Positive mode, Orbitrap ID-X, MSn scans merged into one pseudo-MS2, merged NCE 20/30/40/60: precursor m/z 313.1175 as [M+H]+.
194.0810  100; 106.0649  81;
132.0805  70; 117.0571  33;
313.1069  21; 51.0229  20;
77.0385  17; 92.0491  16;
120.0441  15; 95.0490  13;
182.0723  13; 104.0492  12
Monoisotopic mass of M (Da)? 312.1110
What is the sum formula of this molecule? C17H16N2O4
Diagnostic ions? 77.0385 = phenyl
Which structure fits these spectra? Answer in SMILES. O=C(Nc1ccccc1)OCC1CN(c2ccccc2)C(=O)O1
Give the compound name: (2-oxo-3-phenyl-1,3-oxazolidin-5-yl)methyl phenylcarbamate
